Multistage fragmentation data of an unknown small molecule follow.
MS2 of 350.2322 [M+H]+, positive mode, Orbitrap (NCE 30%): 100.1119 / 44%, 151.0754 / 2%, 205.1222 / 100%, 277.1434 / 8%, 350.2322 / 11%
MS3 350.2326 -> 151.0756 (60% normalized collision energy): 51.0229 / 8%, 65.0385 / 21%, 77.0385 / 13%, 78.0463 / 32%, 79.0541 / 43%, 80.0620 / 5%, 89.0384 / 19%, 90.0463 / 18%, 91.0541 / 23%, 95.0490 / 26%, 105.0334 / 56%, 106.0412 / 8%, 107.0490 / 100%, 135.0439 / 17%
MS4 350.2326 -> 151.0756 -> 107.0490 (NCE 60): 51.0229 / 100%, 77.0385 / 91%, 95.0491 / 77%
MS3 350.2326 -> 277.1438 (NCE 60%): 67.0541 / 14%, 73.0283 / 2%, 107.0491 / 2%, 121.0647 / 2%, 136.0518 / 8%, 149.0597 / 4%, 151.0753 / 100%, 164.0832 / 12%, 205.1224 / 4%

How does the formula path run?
C20H32NO4+ -(C11H21NO2)-> C9H11O2+ -(C2H4O)-> C7H7O+
C20H32NO4+ -(C4H11N)-> C16H21O4+
Formula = C20H31NO4
Smiles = C(=O)(OCCN(CC)CC)C1(c2ccc(OC)c(OC)c2)CCCC1
